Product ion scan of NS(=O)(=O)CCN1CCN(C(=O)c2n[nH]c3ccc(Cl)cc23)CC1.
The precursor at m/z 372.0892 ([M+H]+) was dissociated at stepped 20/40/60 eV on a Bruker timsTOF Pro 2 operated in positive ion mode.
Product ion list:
99.0923/5
113.1078/3
122.9999/6
123.9952/20
134.0274/3
151.0063/7
178.0178/6
179.0010/100
194.0961/14
222.0432/11
248.0587/11
277.0854/7
329.0472/15
372.0902/77
Ion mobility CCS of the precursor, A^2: 192.4
